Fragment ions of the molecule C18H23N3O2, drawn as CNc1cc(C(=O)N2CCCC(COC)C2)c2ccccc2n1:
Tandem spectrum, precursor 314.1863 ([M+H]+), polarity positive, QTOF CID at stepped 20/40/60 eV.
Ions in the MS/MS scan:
- big peaks (over 30%): 314.187 [C18H24N3O2+], 159.092 [C10H11N2+]
- mid-size peaks (5 to 30%): 157.077 [C10H9N2+], 130.066 [C9H8N+], 128.050 [C9H6N+], 185.072 [C11H9N2O+], 158.083 [C10H10N2+], 144.069 [C9H8N2+], 187.087 [C11H11N2O+]
- small peaks (up to 5%): 118.065 [C8H8N+], 117.058, 172.100 [C11H12N2+]
Collision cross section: 177.7
